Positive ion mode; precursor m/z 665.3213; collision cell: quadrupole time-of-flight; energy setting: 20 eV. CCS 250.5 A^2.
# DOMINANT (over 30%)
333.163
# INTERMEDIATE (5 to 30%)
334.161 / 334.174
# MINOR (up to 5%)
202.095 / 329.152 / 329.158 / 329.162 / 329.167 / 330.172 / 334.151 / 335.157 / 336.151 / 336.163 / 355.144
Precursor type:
[2M+H]+
Which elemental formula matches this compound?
C18H24N2O2S
Determine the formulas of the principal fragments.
333.163 C18H25N2O2S+
